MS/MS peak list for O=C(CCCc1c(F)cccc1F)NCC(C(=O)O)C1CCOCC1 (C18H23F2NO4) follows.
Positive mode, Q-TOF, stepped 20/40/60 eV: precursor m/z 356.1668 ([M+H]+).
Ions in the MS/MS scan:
67.0548 (4) = C5H7+
77.0392 (4)
81.0703 (2) = C6H9+
83.0496 (10) = C5H7O+
91.0547 (3) = C7H7+
93.0703 (5) = C7H9+
95.0495 (65) = C6H7O+
95.0860 (5) = C7H11+
97.0653 (6) = C6H9O+
127.0357 (100) = C7H5F2+
127.0758 (8) = C7H11O2+
139.0757 (56) = C8H11O2+
155.0670 (4) = C9H9F2+
156.1022 (28) = C8H14NO2+
174.1129 (8) = C8H16NO3+
183.0619 (22) = C10H9F2O+
200.0883 (9) = C10H12F2NO+
212.0885 (4) = C11H12F2NO+
338.1566 (72) = C18H22F2NO3+
356.1672 (5) = C18H24F2NO4+
CCS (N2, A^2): 181.3
